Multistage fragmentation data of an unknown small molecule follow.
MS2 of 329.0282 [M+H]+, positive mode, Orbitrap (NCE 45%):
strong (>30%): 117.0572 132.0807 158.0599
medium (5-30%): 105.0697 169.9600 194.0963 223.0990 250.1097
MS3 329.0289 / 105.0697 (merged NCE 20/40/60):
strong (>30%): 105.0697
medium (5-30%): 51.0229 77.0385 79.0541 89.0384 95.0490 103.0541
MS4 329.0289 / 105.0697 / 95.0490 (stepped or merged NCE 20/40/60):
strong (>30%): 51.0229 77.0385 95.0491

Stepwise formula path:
C16H14BrN2O+, minus C8H5BrN2O gives C8H9+
What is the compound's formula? C16H13BrN2O
Which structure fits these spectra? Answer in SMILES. c1cc(C)ccc1C1C=NN(c2ccc(Br)cc2)C1=O
Identify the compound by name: 2-(4-bromophenyl)-4-(4-methylphenyl)-2,4-dihydro-3H-pyrazol-3-one
